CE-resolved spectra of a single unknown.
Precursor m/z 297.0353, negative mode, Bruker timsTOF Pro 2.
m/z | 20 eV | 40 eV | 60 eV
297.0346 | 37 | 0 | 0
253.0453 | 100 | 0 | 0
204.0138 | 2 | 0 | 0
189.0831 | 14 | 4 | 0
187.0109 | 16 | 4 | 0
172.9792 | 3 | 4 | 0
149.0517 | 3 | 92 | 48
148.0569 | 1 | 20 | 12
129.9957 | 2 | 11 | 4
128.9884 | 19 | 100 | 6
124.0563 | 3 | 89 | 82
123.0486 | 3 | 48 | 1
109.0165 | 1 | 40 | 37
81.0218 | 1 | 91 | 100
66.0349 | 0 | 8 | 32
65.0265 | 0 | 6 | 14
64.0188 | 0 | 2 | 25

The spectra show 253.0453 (C11H10FN2O2S-) as the strongest signal at low energy, with 81.0218 (C4H3NO-) taking its place at high energy.
Adduct: [M-H]-
Which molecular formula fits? C12H11FN2O4S
Propose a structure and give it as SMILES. c1cc(NS(=O)(=O)c2c[nH]c(C(=O)O)c2)c(C)cc1F
